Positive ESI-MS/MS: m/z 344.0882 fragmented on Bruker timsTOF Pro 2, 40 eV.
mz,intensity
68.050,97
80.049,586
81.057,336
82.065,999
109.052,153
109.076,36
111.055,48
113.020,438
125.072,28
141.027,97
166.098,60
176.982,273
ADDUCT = [M+H]+
NEUTRAL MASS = 343.0802
PRECURSOR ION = C14H16F2N3O3S+
FRAGMENTS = 176.982 C6H3F2O2S+; 113.020 C6H3F2+; 82.065 C5H8N+; 81.057 C5H7N+; 80.049 C5H6N+
FORMULA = C14H15F2N3O3S
RDBE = 8
SMILES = Cc1noc(C2CCN(S(=O)(=O)c3ccc(F)c(F)c3)CC2)n1
